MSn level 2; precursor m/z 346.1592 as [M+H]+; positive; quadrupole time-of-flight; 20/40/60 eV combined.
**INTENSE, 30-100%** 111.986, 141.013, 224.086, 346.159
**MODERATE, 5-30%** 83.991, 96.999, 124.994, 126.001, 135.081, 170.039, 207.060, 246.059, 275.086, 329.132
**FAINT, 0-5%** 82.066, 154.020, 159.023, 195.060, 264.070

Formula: C18H23N3O2S
Smiles: C1CN(C(=O)c2csc(CN)n2)CCC1Oc1c(C)cccc1C
